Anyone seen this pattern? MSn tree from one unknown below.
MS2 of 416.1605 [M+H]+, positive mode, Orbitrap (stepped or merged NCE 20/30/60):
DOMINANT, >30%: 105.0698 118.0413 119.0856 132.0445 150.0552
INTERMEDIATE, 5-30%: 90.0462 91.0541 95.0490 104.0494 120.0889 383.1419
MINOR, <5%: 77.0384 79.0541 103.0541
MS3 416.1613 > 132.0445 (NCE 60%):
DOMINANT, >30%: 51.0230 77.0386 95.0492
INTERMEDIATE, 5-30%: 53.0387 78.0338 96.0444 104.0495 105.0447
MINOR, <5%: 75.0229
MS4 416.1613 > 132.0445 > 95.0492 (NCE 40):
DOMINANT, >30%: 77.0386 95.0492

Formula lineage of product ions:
C24H22N3O4+ -(C16H16N2O3)-> C8H6NO+
1. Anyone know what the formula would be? C24H21N3O4
2. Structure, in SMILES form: O=C(NO)c1ccc(Cn2c(=O)n(CCc3ccccc3)c(=O)c3ccccc32)cc1
